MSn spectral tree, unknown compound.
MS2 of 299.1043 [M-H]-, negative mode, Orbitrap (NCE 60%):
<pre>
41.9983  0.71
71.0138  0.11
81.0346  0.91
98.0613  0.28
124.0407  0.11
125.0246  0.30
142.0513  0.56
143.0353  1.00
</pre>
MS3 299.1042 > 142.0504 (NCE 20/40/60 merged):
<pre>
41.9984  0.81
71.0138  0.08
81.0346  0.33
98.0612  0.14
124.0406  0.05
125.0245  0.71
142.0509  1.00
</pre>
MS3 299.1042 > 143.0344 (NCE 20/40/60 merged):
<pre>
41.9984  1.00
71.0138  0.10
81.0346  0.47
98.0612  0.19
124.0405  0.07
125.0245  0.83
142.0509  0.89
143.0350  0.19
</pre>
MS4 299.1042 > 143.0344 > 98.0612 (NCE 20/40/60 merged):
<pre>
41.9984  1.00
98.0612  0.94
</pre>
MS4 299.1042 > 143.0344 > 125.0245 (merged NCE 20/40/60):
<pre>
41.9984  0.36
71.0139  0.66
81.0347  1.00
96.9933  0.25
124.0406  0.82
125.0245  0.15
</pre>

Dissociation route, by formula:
C16H15N2O4- -(C10H7NO)-> C6H8NO3-
Which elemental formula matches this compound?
C16H16N2O4
Which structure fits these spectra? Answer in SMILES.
O=C(O)C1CCC1C(=O)NCc1c[nH]c(=O)c2ccccc12
